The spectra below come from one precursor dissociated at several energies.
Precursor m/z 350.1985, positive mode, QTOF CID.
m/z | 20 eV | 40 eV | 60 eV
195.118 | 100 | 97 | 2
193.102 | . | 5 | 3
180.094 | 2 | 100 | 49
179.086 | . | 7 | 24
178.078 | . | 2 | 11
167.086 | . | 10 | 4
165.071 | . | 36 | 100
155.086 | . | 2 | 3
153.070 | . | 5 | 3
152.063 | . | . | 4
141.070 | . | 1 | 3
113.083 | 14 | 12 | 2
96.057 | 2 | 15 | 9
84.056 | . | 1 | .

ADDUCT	[M+H]+
FRAGMENTS	195.118 C15H15+; 180.094 C14H12+; 179.086 C14H11+; 178.078 C14H10+; 113.083 C4H9N4+; 96.057 C4H6N3+
FORMULA	C20H23N5O
SMILES	Cc1n[nH]c(CNC(=O)NC(c2ccccc2C)c2ccccc2C)n1
NAME	1-[bis(2-methylphenyl)methyl]-3-[(3-methyl-1H-1,2,4-triazol-5-yl)methyl]urea
